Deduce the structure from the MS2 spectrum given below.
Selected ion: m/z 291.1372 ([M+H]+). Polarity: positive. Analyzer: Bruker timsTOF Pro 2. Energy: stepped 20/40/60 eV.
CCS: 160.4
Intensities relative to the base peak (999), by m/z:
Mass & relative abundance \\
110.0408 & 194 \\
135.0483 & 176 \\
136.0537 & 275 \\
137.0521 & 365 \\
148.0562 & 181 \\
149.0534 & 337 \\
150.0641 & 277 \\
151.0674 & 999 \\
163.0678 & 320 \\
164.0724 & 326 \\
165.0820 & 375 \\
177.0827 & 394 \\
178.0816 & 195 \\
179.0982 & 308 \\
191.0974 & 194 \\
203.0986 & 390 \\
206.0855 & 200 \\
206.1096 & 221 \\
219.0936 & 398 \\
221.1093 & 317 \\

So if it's [M+H]+, the molecule itself is 291.1372 - 1.0073 = 290.1299 Da.
Mass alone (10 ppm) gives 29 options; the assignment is C13H15FN6O, error +2.7 ppm, RDBE 9.
With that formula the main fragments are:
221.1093 C12H14FN2O+, loss of CH2N4
219.0936 C12H12FN2O+, loss of CH4N4
203.0986 C12H12FN2+, loss of CH4N4O
177.0827 C10H10FN2+, loss of C3H6N4O
165.0820 C9H10FN2+, loss of C4H6N4O
163.0678 C9H8FN2+, loss of C4H8N4O
151.0674 C8H8FN2+, loss of C5H8N4O
149.0534 C8H6FN2+, loss of C5H10N4O
137.0521 C7H6FN2+, loss of C6H10N4O
Structural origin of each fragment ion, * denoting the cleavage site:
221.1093 *CC(=O)N1CCCN(C)c2cc(F)ccc21
219.0936 *CC(=O)N1CCCN(C)c2cc(F)ccc21
177.0827 *N1CCCN(C)c2cc(F)ccc21
165.0820 *N1CCCN(*)c2cc(F)ccc21
Match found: C13H15FN6O / n1(CC(=O)N2CCCN(C)c3cc(F)ccc32)cnnn1
